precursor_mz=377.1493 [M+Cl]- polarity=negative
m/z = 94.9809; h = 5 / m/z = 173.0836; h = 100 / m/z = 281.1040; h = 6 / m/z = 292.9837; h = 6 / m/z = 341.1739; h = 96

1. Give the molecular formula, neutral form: C17H22N6O2
2. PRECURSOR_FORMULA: C17H22ClN6O2-
3. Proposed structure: C1CC(=O)N(CC(C)NC(=O)Nc2cccc(-c3n[nH]c(C)n3)c2)C1
4. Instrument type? Orbitrap ID-X
5. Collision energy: 20% (normalized)
